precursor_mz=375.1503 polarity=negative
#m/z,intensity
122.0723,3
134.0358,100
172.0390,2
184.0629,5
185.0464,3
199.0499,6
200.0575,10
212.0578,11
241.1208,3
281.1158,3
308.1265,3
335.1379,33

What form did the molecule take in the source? [M-H]-. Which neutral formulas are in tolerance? C19H30Cl2O3 (+1.0 ppm), C16H18F2N8O (+1.1 ppm), C14H29FO8S (+2.3 ppm); 52 CHNOPSFCl formulas within 5 ppm. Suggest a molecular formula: C16H18F2N8O. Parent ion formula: C16H17F2N8O-. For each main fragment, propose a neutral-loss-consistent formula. 335.1379 C16H15N8O-, 212.0578 C10H6N5O-, 134.0358 C6H4N3O-. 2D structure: O=C(Nc1cnn(Cc2nnc3n2CCCC3)c1)c1ccnn1CC(F)F. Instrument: Orbitrap ID-X. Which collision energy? 30% (normalized).
